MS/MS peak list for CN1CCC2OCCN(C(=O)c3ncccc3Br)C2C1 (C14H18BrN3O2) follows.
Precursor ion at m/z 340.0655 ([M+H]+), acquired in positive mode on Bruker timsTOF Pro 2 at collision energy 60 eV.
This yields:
**Major, over 30%** 155.9451 [C5H3BrN+]; 182.9562 [C6H4BrN2+]
**Moderate, 5 to 30%** 96.0814 [C6H10N+]; 111.0923 [C6H11N2+]; 125.1079 [C7H13N2+]; 94.0658 [C6H8N+]; 76.0194 [C5H2N+]; 80.0508 [C5H6N+]
**Minor, up to 5%** 104.0378 [C6H4N2+]; 183.9400 [C6H3BrNO+]; 81.0587 [C5H7N+]; 103.0301 [C6H3N2+]; 84.0826 [C5H10N+]; 173.9566; 226.9836 [C8H8BrN2O+]; 112.0769 [C6H10NO+]
